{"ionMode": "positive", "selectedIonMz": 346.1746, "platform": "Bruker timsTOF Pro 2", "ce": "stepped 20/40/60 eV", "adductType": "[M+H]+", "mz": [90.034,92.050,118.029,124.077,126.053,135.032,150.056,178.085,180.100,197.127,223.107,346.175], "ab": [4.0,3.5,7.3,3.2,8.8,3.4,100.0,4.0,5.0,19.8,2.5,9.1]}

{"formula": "C16H22F3N3O2", "smiles": "COc1ccc(CC(=O)NCC2CCCN(CC(F)(F)F)C2)nc1"}
